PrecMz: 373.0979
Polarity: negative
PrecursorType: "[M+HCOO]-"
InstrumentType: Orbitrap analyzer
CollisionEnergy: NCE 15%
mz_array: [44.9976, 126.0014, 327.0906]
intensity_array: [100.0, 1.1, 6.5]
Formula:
C16H16N4O2S
Peak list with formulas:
327.0906 C16H15N4O2S-
From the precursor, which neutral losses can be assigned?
CH2O2 (formic acid from the adduct) to 327.0906
2D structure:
c1ccsc1C(=O)NCc1cn(Cc2ccc(OC)cc2)nn1
